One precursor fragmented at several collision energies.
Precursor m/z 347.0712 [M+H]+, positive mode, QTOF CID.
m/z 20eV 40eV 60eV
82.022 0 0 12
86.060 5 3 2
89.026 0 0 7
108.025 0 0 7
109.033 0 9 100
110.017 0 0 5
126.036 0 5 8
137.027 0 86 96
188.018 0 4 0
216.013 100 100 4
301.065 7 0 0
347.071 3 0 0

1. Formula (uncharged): C13H15FN2O6S
2. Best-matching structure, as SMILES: CS(=O)(=O)Nc1cc(C(=O)N2CCOCC2C(=O)O)ccc1F
